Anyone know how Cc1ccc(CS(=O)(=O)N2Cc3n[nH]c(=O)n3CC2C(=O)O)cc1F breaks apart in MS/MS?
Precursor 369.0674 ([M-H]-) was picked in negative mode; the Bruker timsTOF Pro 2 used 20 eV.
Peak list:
```text
123.061 = 10 [C8H8F-]
137.047 = 5 [C5H5N4O-]
139.063 = 44 [C5H7N4O-]
183.053 = 61 [C6H7N4O3-]
187.024 = 100 [C8H8FO2S-]
228.051 = 26 [C10H11FNO2S-]
325.078 = 84 [C13H14FN4O3S-]
369.068 = 32 [C14H14FN4O5S-]
```
